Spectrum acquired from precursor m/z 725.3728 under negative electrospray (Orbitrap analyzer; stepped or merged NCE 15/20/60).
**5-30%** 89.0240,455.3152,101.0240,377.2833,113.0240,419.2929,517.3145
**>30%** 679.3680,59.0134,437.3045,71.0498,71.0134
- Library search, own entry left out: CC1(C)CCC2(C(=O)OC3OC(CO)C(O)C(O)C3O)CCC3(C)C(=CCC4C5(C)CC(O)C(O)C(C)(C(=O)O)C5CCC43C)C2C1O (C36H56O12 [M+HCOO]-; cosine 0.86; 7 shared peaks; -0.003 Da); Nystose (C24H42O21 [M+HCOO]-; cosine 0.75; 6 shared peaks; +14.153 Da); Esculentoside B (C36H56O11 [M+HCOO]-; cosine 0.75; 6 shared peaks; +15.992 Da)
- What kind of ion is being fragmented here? [M+HCOO]-
- If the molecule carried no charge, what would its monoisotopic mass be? 680.3772
- Give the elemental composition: C36H56O12
- How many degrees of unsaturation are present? 9
- What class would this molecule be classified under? Prenol lipids / Terpene glycosides
- Substructures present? carboxylic acid; ester; alcohol; glycoside
- Identify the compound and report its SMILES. CC1CCC2(C(=O)OC3OC(CO)C(O)C(O)C3O)CCC3(C)C(=CCC4C5(C)CC(O)C(O)C(C)(C(=O)O)C5CCC43C)C2C1(C)O
- Assigned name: Suavissimoside R1
- Which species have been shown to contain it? Rubus rigidus, Rubus ellipticus, among others
